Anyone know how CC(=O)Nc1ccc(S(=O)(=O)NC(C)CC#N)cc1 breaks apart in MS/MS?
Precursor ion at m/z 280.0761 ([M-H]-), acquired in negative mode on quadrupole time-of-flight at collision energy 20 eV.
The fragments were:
large	239.0499
medium	197.0152	213.0347	280.0773
small	133.0540	134.0610	149.0482
Ion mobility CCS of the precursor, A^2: 165.0
